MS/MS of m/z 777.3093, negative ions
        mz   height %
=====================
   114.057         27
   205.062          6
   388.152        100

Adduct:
[2M-H]-
Neutral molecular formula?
C19H23N3O6
Annotated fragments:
388.152 C19H22N3O6-; 205.062 C10H9N2O3-; 114.057 C5H8NO2-
Proper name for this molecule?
(2R)-1-[4-(6,7-dimethoxy-4-oxo-3,4-dihydroquinazolin-3-yl)butanoyl]pyrrolidine-2-carboxylic acid
SMILES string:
COc1cc2ncn(CCCC(=O)N3CCCC3C(=O)O)c(=O)c2cc1OC
Instrument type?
Bruker timsTOF Pro 2
Energy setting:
20/40/60 eV combined
CCS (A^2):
259.0
